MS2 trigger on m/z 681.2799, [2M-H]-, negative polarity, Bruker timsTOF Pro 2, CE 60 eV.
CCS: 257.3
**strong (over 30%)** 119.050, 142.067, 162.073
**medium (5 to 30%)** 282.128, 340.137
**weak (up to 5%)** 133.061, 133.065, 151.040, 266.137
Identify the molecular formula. C17H21F2NO4. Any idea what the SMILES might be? CC(NC(=O)C1CCC(F)(F)CC1)c1ccc(OCC(=O)O)cc1.
